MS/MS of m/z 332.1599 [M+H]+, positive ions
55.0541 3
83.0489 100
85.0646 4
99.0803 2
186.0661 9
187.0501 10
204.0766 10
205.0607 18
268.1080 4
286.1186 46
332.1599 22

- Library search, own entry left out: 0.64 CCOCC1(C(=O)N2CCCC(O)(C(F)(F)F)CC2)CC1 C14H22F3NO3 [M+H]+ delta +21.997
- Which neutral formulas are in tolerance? C17H21N3O4 (-1.8 ppm), C9H23ClFN7O3 (-2.6 ppm), C12H24F3N3O2S (-4.6 ppm); 21 CHNOPSFCl formulas within 5 ppm
- Give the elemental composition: C17H21N3O4
- Determine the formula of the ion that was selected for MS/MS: C17H22N3O4+
- Main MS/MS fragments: 286.1186 C15H16N3O3+, 268.1080 C15H14N3O2+, 204.0766 C10H10N3O2+, 187.0501 C10H7N2O2+, 186.0661 C10H8N3O+, 85.0646 C5H9O+, 83.0489 C5H7O+, 55.0541 C4H7+
- Detected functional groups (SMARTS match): amide, pyridine, pyrimidine
- Inferred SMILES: n1c(C)cc(=O)n2cccc(C(=O)NC3CCOCC3OCC)c12
- Instrument: Orbitrap ID-X
- CE: NCE 30%
